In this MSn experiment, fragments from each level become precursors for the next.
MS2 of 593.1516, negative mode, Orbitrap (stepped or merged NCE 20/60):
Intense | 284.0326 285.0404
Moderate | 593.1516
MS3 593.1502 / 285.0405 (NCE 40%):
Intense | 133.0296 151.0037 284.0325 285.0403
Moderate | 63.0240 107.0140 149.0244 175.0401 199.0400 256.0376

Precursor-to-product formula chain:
C27H29O15-, minus C12H20O9 gives C15H9O6-
Precursor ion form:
[M-H]-
Molecular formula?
C27H30O15
Biosynthetic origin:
Shikimates and Phenylpropanoids > Flavonoids
Identity:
Lonicerin
Which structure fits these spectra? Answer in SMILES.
CC1OC(OC2C(Oc3cc(O)c4c(=O)cc(-c5ccc(O)c(O)c5)oc4c3)OC(CO)C(O)C2O)C(O)C(O)C1O
